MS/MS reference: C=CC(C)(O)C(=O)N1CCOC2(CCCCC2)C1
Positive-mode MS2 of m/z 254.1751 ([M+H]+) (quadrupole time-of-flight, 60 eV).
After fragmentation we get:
mz = [67.0547, 77.0388, 91.0550, 95.0853, 79.0546, 80.0499, 81.0567, 94.0648, 93.0693, 82.0669, 68.0496, 96.0818, 124.1137, 106.0662, 148.1110, 80.0622]
intensity = [100, 69, 61, 54, 47, 40, 25, 19, 16, 14, 11, 10, 10, 9, 9, 8]
ann = ["C5H7+", "C6H5+", "C7H7+", "C7H11+", "C6H7+", "C5H6N+", "C5H7N+", "C6H8N+", "C7H9+", "C5H8N+", "C4H6N+", "C6H10N+", "C8H14N+", "C7H8N+", "", "C6H8+"]
Collision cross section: 156.0
